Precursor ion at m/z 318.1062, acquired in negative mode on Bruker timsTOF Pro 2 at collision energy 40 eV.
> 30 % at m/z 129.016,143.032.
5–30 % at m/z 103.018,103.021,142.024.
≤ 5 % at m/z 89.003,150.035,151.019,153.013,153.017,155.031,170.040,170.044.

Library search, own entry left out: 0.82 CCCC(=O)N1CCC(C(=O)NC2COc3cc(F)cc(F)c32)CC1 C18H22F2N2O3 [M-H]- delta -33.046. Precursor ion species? [M-H]-. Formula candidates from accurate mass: C16H15F2N3O2 (+0.8 ppm), C9H15F2N9S (-1.4 ppm), C11H18F5N3S (-2.1 ppm), C15H20ClF2NO2 (-5.0 ppm), C14H23ClNO3P (+9.6 ppm); 52 CHNOPSFCl formulas within 10 ppm. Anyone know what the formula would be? C16H15F2N3O2. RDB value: 10. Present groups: amide, benzene ring, aryl fluoride, alkyne. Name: 3-[3-(but-3-yn-1-yl)-3H-diazirin-3-yl]-N-(4,6-difluoro-2,3-dihydro-1-benzofuran-3-yl)propanamide. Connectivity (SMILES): C#CCCC1(CCC(=O)NC2COc3cc(F)cc(F)c32)N=N1.
